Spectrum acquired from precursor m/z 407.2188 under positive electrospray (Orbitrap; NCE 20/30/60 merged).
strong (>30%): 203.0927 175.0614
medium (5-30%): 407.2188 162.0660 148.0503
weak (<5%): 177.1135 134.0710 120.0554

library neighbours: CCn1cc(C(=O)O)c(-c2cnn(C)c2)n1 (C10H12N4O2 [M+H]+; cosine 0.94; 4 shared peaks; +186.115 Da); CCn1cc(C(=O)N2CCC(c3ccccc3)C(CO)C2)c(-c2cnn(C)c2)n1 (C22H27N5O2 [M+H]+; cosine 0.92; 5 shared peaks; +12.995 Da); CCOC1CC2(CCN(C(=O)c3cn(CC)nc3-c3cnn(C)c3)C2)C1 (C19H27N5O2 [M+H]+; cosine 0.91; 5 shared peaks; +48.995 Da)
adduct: [M+H]+
formula: C22H26N6O2
rdbe: 13
smiles: CCn1cc(-c2nn(C)cc2C(=O)NC2CCCN(c3ccc(C)cc3)C2=O)cn1
